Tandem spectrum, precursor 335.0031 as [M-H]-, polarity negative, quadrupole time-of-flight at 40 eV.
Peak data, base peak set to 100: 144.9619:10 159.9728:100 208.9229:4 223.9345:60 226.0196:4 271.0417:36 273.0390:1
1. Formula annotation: C12H14Cl2N2O3S
2. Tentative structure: c1(S(=O)(=O)NC2(C(N)=O)CCCC2)cc(Cl)cc(Cl)c1
3. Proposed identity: 1-(3,5-dichlorobenzenesulfonamido)cyclopentane-1-carboxamide
